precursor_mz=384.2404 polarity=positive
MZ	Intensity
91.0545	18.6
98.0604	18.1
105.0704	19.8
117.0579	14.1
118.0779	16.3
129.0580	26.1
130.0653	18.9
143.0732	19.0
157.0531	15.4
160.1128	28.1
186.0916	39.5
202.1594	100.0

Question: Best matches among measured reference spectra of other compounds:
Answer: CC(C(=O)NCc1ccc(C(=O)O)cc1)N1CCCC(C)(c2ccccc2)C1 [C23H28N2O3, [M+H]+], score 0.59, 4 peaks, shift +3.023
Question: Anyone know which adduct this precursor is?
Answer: [M+H]+
Question: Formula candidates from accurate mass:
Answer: C21H29N5O2 (+2.6 ppm), C18H33ClF3N3 (+4.2 ppm), C18H30F5N3 (-7.5 ppm), C14H34N5O5P (+8.8 ppm); 35 CHNOPSFCl formulas within 10 ppm
Question: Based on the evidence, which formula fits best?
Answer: C21H29N5O2
Question: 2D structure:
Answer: CCCc1c(C(=O)NC2CCN(C)C2=O)nnn1-c1ccc(C(C)(C)C)cc1
Question: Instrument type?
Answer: Bruker timsTOF Pro 2
Question: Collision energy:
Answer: 60 eV
Question: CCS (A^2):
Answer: 206.9
